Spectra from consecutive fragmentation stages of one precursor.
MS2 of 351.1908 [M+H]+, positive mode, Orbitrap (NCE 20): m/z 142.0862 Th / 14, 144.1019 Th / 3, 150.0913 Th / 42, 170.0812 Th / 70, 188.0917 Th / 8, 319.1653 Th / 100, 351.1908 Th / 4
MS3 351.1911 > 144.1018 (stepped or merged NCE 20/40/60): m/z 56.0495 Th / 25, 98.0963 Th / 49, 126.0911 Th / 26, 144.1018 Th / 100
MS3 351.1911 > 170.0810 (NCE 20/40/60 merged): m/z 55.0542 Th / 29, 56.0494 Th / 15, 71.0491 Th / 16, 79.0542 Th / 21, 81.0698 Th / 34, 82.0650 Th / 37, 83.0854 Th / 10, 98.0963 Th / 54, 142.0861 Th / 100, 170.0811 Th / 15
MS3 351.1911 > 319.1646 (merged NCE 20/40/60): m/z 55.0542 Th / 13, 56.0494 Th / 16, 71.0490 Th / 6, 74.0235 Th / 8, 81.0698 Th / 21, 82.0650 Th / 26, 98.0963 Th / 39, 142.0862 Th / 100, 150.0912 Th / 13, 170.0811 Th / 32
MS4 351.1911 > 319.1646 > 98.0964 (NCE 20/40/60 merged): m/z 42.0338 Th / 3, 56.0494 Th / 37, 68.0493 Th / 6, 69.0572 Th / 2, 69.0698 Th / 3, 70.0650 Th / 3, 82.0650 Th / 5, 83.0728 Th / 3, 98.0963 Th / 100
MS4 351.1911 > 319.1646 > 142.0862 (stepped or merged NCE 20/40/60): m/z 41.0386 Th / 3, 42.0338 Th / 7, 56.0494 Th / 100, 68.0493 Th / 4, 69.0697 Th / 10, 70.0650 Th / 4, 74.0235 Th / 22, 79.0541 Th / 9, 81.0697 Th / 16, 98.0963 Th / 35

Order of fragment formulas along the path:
C18H27N2O5+ -(C11H13NO3)-> C7H14NO2+
C18H27N2O5+ -(C10H15NO2)-> C8H12NO3+
C18H27N2O5+ -(CH4O)-> C17H23N2O4+ -(C11H11NO4)-> C6H12N+
C18H27N2O5+ -(CH4O)-> C17H23N2O4+ -(C10H11NO2)-> C7H12NO2+
Question: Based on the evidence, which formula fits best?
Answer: C18H26N2O5
Question: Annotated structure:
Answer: COc1cccc(C(CNC(=O)N2CCC(C)(C(=O)O)CC2)OC)c1
